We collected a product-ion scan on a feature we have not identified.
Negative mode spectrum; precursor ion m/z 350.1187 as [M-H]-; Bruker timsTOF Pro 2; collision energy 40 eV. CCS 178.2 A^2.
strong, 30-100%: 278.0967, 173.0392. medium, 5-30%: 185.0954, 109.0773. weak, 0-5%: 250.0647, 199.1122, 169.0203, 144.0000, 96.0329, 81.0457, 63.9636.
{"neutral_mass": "351.1253", "fragments": "278.0967 C13H16N3O2S-; 173.0392 C6H9N2O2S-; 109.0773 C6H9N2-", "formula": "C16H21N3O4S", "rdbe": "8", "groups": "carboxylic acid; aniline nitrogen; sulfonamide; benzene ring; imidazole", "smiles": "Cc1nc(S(=O)(=O)N(CCC(=O)O)c2ccccc2C)cn1CC"}
